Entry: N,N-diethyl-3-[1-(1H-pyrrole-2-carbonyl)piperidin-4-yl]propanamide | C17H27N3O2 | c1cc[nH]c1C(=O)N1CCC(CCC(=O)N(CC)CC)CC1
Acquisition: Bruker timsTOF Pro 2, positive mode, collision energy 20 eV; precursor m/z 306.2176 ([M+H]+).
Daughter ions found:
74.097 (2), 140.108 (7), 196.170 (5), 213.197 (100), 239.176 (70), 306.219 (19)
Collision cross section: 172.5
